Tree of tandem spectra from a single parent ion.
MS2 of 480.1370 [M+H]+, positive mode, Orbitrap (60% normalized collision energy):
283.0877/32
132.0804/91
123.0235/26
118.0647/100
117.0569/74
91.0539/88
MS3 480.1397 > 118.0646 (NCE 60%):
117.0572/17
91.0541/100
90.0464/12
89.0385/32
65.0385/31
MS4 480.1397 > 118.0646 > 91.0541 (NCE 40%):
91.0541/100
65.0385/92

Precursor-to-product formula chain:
C25H23FN3O4S+ -(C17H15FN2O4S)-> C8H8N+ -(CHN)-> C7H7+
Question: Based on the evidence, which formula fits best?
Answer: C25H22FN3O4S
Question: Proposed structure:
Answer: c12cc(NC(=O)c3cc(S(=O)(=O)N4c5ccccc5CC4C)ccc3F)ccc1NC(=O)CC2
